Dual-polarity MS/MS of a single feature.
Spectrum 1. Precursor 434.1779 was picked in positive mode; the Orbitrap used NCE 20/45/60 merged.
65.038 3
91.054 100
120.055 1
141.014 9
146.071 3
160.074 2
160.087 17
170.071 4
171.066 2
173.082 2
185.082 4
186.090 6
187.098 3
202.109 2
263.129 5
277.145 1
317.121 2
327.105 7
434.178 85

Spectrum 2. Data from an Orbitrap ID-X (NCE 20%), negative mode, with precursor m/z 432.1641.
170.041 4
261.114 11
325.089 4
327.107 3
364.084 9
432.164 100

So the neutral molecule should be 433.1706 from 434.1779 as [M+H]+; 433.1714 from 432.1641 as [M-H]-.
Q: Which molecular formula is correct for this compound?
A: C24H21F2N5O
Q: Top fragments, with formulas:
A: from the [M+H]+ precursor, 327.105 C17H13F2N4O+; 186.090 C10H10N4+; 160.087 C9H10N3+; 141.014 C7H3F2O+; 91.054 C7H7+
Q: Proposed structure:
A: O=C(c1cc(F)ccc1F)N1CCC2(C1)Nc1cccnc1N=C2NCc1ccccc1
